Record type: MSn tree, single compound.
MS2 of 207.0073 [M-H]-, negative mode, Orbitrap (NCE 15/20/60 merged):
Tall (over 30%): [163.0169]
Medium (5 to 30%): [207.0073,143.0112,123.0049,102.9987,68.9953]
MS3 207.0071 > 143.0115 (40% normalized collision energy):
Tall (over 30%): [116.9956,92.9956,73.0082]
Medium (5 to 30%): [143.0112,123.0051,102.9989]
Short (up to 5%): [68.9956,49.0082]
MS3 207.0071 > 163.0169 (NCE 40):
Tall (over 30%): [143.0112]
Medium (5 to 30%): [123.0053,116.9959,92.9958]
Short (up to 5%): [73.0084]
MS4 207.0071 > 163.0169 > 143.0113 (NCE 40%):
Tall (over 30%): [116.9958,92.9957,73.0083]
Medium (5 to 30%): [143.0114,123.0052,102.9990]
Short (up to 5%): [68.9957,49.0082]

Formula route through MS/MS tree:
C8H3F4O2- -(CHFO2)-> C7H2F3-
C8H3F4O2- -(CO2)-> C7H3F4- -(FH)-> C7H2F3-
1. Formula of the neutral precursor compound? C8H4F4O2
2. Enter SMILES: OC(=O)c1ccc(F)cc1C(F)(F)F
